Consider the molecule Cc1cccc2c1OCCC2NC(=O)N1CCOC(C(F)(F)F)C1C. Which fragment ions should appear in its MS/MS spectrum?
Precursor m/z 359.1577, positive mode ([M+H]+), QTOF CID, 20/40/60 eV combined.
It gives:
{147.0819, 1.000}; {119.0865, 0.273}; {91.0554, 0.089}; {213.0856, 0.085}; {117.0710, 0.052}; {170.0798, 0.027}; {132.0581, 0.026}; {129.0709, 0.022}
CCS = 180.4
